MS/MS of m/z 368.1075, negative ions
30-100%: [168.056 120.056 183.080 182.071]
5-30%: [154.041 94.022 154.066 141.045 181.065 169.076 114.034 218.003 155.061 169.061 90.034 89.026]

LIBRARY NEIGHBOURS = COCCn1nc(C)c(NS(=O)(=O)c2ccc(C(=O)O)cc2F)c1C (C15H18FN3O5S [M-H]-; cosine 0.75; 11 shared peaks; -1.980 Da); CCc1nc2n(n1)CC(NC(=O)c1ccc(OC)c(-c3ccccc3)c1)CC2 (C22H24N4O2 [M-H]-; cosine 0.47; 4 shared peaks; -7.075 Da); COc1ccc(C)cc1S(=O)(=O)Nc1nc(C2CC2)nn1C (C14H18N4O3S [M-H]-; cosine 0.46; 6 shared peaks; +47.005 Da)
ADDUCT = [M-H]-
CANDIDATE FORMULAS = C17H21F2N3S2 (+0.8 ppm), C16H20FN3O4S (-2.9 ppm), C20H20NO4P (+4.8 ppm), C12H23ClF3NO6 (-4.9 ppm), C13H21F2N3O5S (-6.0 ppm); 104 CHNOPSFCl formulas within 10 ppm
FORMULA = C16H20FN3O4S
SMILES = CCc1c(NS(=O)(=O)c2ccc(C(=O)O)cc2F)cnn1CC(C)C
INSTRUMENT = Bruker timsTOF Pro 2
COLLISION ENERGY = 60 eV
CCS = 193.2
